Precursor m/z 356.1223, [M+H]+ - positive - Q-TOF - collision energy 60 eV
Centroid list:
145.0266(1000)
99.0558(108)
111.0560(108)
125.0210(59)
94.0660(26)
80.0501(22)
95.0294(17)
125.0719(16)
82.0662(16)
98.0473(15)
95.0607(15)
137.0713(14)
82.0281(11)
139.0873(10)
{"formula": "C16H16F3N3O3", "smiles": "c1c(OC2COCC2NC(=O)Cc2cc(F)c(F)cc2F)cnn1C"}
